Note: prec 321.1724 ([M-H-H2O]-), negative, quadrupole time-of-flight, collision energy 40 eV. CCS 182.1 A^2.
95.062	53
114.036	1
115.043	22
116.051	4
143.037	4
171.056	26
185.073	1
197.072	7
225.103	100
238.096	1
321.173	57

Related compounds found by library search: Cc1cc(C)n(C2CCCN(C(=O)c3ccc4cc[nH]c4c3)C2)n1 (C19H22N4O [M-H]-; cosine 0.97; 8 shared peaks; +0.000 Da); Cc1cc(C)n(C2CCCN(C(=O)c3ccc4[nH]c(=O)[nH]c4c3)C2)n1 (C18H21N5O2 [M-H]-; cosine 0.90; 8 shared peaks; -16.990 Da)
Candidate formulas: C10H26FN8O2P (+0.6 ppm), C19H24N4O2 (+0.9 ppm), C16H25FN4O3 (-2.4 ppm), C17H29N2O3P (-3.9 ppm); 38 CHNOPSFCl formulas within 10 ppm
Molecular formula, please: C19H24N4O2
Formula, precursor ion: C19H21N4O-
Lost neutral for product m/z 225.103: C5H8N2
Structure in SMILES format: CCC(=O)NC1CCCN(c2cncc(OCc3ccccc3)n2)C1
